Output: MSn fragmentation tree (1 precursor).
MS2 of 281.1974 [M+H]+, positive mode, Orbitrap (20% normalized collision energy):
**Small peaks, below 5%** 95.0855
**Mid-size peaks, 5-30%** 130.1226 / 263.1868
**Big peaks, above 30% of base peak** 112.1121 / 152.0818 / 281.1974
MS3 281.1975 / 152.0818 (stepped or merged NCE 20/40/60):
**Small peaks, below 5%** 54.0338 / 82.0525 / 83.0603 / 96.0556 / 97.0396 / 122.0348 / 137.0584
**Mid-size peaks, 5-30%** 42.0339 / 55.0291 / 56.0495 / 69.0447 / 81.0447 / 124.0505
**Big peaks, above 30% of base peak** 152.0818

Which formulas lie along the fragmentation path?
C14H25N4O2+, minus C7H15NO gives C7H10N3O+
Question: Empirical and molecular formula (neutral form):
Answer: C14H24N4O2
Question: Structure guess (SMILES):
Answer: CCc1nn(C)cc1NC(=O)NCC1(O)CCCCC1
